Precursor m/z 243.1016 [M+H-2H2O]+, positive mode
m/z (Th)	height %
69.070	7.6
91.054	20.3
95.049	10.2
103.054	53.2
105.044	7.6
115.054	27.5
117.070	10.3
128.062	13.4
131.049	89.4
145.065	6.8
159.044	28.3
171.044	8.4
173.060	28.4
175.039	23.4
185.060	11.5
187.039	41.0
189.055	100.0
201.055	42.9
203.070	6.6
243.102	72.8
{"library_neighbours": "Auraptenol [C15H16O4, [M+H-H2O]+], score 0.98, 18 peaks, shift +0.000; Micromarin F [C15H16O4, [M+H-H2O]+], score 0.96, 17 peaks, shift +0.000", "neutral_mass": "278.1154", "candidate_formulas": "C15H18O5 (+0.1 ppm), C10H18F4O4 (+4.8 ppm), C16H19FOS (+5.0 ppm); 13 CHNOPSFCl formulas within 5 ppm", "formula": "C15H18O5", "groups": "alcohol; methoxy; benzene ring", "smiles": "COc1ccc2ccc(=O)oc2c1CC(O)C(C)(C)O", "name": "Meranzin", "reported_from": "Murraya paniculata, Phebalium tuberculosum, Murraya gleniei, among others", "instrument": "Orbitrap ID-X", "collision_energy": "stepped or merged NCE 20/30/60"}
